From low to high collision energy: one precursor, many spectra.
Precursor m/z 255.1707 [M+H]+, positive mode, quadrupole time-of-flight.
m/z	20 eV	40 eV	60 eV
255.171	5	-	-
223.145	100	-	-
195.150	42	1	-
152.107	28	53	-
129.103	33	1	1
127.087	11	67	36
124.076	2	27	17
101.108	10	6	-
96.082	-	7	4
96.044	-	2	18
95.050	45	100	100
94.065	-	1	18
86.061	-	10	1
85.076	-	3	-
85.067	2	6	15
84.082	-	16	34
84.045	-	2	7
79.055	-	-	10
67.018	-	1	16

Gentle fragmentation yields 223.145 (C12H19N2O2+) as the main ion, while stronger fragmentation makes 95.050 (C6H7O+) the main ion.
Question: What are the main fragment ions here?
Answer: 223.145 C12H19N2O2+; 195.150 C11H19N2O+; 152.107 C9H14NO+; 129.103 C6H13N2O+; 127.087 C6H11N2O+; 124.076 C7H10NO+; 101.108 C5H13N2+; 96.044 C5H6NO+
Question: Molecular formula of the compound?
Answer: C13H22N2O3
Question: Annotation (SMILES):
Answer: COC1(CC(=O)N2CCCNC(=O)C2C)CCC1
